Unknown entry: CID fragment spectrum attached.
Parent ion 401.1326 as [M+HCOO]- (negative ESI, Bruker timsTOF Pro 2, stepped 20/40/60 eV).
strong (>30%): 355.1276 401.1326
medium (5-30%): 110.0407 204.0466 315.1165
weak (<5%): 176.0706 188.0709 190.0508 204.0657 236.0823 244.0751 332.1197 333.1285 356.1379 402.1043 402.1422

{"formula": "C17H19F3N2O3", "smiles": "O=C(C1CC(=O)N(c2ccccc2F)C1)N1CCC(O)(C(F)F)CC1"}
